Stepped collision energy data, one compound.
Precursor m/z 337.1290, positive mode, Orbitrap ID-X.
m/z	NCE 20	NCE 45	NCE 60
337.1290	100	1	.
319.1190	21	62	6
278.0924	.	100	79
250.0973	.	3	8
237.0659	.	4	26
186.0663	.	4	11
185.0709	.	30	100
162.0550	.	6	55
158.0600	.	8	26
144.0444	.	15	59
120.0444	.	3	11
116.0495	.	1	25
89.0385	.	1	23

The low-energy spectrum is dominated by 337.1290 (C18H17N4O3+), the high-energy spectrum by 185.0709 (C11H9N2O+).
Adduct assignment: [M+H]+. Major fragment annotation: 319.1190 C18H15N4O2+; 186.0663 C10H8N3O+; 185.0709 C11H9N2O+; 120.0444 C7H6NO+; 89.0385 C7H5+. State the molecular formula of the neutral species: C18H16N4O3. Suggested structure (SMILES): N(c1cccc(O)c1)c1nc(C)cc(Nc2ccccc2C(=O)O)n1.
